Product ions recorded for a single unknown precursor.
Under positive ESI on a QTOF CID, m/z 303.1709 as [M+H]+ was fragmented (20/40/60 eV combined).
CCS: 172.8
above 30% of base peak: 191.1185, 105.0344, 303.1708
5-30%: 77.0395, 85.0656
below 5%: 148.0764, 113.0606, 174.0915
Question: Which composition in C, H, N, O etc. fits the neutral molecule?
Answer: C17H22N2O3
Question: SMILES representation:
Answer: O=C(c1ccccc1)N1CCN(C(=O)C2CCOCC2)CC1
